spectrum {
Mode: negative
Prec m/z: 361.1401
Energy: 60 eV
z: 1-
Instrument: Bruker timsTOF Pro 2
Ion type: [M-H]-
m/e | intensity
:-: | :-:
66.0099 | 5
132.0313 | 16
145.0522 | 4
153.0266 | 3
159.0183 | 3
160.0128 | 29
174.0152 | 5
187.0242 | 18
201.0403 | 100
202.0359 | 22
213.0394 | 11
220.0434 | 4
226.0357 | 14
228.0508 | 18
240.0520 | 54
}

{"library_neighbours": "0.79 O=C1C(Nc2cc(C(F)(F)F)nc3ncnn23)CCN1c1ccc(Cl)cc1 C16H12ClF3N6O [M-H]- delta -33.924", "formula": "C17H17F3N6", "fragments": "240.0520 C9H5F3N5-; 228.0508 C8H5F3N5-; 226.0357 C8H3F3N5-; 213.0394 C8H4F3N4-; 202.0359 C6H3F3N5-; 201.0403 C7H4F3N4-; 187.0242 C6H2F3N4-; 132.0313 C5H2N5-", "smiles": "CN1CCC(Nc2cc(C(F)(F)F)nc3ncnn23)C1c1ccccc1"}
